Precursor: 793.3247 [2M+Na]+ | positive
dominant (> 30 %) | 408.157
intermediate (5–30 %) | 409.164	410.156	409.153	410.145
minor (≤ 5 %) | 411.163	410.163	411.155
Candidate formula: C20H24ClN5O
Instrument: Bruker timsTOF Pro 2
Which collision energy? 20 eV
Collision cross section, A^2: 267.6
